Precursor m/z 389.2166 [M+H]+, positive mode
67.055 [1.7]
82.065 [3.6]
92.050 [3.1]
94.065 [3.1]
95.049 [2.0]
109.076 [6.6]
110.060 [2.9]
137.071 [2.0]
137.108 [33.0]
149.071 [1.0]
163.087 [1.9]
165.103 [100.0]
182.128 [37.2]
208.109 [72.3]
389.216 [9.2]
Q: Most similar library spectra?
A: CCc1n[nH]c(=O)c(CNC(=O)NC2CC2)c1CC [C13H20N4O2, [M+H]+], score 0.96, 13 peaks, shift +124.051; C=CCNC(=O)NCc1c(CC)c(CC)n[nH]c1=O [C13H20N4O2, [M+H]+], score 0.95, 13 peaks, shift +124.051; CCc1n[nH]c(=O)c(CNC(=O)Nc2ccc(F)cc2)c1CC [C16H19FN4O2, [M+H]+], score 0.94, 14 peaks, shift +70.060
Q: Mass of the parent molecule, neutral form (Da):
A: 388.2086
Q: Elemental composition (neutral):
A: C18H27F3N4O2
Q: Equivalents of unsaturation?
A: 6
Q: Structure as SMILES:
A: n1[nH]c(=O)c(CNC(=O)NC(C2CCCCC2)C(F)(F)F)c(CC)c1CC
Q: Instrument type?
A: Bruker timsTOF Pro 2
Q: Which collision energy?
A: stepped 20/40/60 eV
Q: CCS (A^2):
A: 195.2
